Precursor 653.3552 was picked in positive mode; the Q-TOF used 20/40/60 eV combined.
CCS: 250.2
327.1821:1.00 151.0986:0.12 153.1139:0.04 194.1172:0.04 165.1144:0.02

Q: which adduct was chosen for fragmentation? [2M+H]+. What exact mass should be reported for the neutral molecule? 326.1743. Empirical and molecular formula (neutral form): C18H22N4O2. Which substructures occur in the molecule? amide; benzene ring. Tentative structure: CCc1nnc2n1CCN(C(=O)COc1ccc3c(c1)CCC3)C2. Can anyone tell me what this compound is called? 2-(2,3-dihydro-1H-inden-5-yloxy)-1-{3-ethyl-5H,6H,7H,8H-[1,2,4]triazolo[4,3-a]pyrazin-7-yl}ethan-1-one.
